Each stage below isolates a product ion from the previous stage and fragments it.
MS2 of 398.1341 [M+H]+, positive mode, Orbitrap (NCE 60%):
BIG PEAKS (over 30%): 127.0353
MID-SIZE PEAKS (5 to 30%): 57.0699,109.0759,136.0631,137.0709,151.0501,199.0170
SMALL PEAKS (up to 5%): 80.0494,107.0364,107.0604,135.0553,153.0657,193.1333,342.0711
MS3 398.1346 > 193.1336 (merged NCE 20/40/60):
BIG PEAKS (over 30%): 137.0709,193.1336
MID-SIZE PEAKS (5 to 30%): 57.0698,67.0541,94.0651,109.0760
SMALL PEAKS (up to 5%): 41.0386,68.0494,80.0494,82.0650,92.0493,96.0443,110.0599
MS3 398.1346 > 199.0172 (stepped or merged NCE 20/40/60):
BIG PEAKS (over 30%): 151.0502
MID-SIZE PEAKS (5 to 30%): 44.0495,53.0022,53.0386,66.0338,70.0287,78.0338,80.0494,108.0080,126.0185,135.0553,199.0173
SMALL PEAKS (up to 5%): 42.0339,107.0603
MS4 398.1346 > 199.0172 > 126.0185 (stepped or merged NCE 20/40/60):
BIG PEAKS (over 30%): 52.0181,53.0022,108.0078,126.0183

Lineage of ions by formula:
C18H22F2N3O3S+ -(C7H5F2NO2S)-> C11H17N2O+
C18H22F2N3O3S+ -(C11H15F2N)-> C7H7N2O3S+
Which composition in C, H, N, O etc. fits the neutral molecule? C18H21F2N3O3S
Assigned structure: CC(C)CN1CCn2cc(S(=O)(=O)NCc3ccc(F)cc3F)cc2C1=O
